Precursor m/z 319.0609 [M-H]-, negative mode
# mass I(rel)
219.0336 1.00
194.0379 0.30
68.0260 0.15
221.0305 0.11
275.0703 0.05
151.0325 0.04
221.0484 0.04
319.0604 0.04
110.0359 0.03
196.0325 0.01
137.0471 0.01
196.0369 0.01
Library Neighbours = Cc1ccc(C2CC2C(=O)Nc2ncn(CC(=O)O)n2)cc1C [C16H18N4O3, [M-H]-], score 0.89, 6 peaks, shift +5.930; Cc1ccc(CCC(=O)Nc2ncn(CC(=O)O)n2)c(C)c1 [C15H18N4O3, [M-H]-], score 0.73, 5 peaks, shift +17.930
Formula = C14H13ClN4O3
Precursor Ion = C14H12ClN4O3-
Fragments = 275.0703 C13H12ClN4O-, 194.0379 C10H9ClNO-, 68.0260 C2H2N3-
Neutral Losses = CO2 (carbon dioxide) to 275.0703
Name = 2-{3-[2-(2-chlorophenyl)cyclopropaneamido]-1H-1,2,4-triazol-1-yl}acetic acid
Smiles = O=C(O)Cn1cnc(NC(=O)C2CC2c2ccccc2Cl)n1
Instrument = Bruker timsTOF Pro 2
Collision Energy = 20/40/60 eV combined
Ccs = 172.5
